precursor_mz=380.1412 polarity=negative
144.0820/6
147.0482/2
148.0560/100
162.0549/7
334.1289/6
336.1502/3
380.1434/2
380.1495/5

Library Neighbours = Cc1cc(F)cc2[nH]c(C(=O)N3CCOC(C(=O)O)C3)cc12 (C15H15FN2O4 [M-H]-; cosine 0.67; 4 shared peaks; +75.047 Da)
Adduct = [M-H]-
Formula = C21H20FN3O3
Precursor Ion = C21H19FN3O3-
Neutral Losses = CO2 (carbon dioxide) to 336.1502
Smiles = Cc1c(F)ccc2[nH]c(C(=O)NC(C)c3cccc(N4CCOC4=O)c3)cc12
Instrument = Bruker timsTOF Pro 2
Collision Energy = 40 eV
Ccs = 203.4
